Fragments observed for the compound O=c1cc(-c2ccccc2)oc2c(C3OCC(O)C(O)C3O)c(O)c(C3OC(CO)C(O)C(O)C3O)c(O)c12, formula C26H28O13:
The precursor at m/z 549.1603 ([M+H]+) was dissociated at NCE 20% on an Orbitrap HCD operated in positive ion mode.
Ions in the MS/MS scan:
strong (>30%): 381.097 [C21H17O7+] 393.097 [C22H17O7+] 411.107 [C22H19O8+] 429.117 [C22H21O9+] 435.107 [C24H19O8+] 441.117 [C23H21O9+] 453.118 [C24H21O9+] 465.117 [C25H21O9+] 483.128 [C25H23O10+] 495.128 [C26H23O10+] 513.138 [C26H25O11+] 531.148 [C26H27O12+]
